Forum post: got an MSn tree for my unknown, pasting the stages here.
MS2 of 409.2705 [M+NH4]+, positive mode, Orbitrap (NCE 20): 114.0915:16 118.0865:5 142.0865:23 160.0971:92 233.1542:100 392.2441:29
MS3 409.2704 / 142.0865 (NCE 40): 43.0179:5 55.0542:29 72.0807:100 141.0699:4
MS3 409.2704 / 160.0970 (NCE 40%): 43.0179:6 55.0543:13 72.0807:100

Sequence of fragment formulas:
C22H37N2O5+, minus C15H25NO3 gives C7H12NO2+
C22H37N2O5+, minus C15H23NO2 gives C7H14NO3+
What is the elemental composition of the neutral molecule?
C22H33NO5
Give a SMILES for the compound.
CC(=O)NC(C(=O)OC1CCC(C)(C)C2CC=C3C(=O)OCC3C12C)C(C)C
Can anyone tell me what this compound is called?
Berkedrimane A
What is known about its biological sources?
Penicillium solitum
